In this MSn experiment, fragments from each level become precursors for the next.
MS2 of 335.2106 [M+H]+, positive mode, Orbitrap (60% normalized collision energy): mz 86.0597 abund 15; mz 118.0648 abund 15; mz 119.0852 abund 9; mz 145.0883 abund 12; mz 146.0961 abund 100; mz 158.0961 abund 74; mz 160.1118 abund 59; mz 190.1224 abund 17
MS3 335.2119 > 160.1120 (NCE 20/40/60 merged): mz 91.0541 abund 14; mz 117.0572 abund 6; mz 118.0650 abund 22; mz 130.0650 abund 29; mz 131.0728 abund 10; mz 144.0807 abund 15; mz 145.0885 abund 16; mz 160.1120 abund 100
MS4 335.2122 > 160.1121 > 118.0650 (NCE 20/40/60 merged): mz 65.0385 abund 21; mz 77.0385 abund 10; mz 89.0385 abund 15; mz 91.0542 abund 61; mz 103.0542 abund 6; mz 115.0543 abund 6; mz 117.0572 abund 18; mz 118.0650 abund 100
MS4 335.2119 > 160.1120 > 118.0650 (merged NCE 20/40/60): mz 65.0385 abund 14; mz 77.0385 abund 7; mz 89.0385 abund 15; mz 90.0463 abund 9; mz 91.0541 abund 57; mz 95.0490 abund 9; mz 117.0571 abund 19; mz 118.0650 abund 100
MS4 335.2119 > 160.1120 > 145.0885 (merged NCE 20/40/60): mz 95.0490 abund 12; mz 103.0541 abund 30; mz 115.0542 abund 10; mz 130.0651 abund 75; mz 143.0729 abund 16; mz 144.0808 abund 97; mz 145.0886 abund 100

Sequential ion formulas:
C22H27N2O+ -(C11H13NO)-> C11H14N+ -(C3H6)-> C8H8N+
C22H27N2O+ -(C11H13NO)-> C11H14N+ -(C3H6)-> C8H8N+
C22H27N2O+ -(C11H13NO)-> C11H14N+ -(CH3)-> C10H11N+
Formula: C22H26N2O
Smiles: Cc1c(C)n(CC(O)CN2CCc3ccccc3C2)c2ccccc12
